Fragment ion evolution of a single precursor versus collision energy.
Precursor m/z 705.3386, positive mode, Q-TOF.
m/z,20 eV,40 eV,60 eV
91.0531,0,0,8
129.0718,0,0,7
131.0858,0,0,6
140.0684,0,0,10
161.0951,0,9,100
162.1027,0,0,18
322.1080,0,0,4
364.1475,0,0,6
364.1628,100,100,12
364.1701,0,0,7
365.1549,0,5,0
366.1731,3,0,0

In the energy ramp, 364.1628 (C19H23N3NaO3+) starts as the base peak and 161.0951 (C11H13O+) ends as it.
- What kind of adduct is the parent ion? [2M+Na]+
- Peak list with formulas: 364.1628 C19H23N3NaO3+, 162.1027 C9H12N3+, 161.0951 C11H13O+
- Which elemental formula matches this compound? C19H23N3O3
- Structure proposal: CCCn1nc(C(=O)NC(c2ccc(OC)cc2)C2CC2)ccc1=O
- Give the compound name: N-[cyclopropyl(4-methoxyphenyl)methyl]-6-oxo-1-propyl-1,6-dihydropyridazine-3-carboxamide
